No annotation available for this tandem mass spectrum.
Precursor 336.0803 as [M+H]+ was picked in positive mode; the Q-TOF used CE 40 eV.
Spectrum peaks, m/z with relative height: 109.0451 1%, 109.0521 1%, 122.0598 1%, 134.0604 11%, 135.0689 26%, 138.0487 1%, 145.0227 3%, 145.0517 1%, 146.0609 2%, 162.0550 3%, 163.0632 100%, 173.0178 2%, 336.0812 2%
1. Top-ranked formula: C17H15ClFNO3
2. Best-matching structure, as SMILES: O=C1CCc2ccc(OCCOc3ccc(F)cc3Cl)cc2N1
